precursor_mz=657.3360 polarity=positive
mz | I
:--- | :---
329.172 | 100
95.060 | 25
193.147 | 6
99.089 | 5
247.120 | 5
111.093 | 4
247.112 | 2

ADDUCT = [2M+H]+
FORMULA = C16H20N6O2
FRAGMENTS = 329.172 C16H21N6O2+; 247.120 C12H15N4O2+; 193.147 C10H17N4+; 111.093 C6H11N2+; 95.060 C5H7N2+
GROUPS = tertiary amine; piperazine; furan; imidazole
SMILES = Cn1ccnc1CN1CCN(Cc2nc(-c3ccco3)no2)CC1
INSTRUMENT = Bruker timsTOF Pro 2
COLLISION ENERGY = stepped 20/40/60 eV
